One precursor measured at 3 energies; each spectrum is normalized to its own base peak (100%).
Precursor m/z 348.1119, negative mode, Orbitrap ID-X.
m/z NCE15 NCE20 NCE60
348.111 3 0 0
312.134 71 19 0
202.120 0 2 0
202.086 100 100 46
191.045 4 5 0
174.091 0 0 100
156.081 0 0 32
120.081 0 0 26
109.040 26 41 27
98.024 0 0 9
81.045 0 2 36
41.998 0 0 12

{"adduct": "[M+Cl]-", "formula": "C17H19N3O3", "smiles": "Cc1ccc(NC(=O)CCC(=O)NN=Cc2ccco2)c(C)c1", "name": "N-(2,4-dimethylphenyl)-4-[2-(2-furylmethylene)hydrazino]-4-oxobutanamide"}
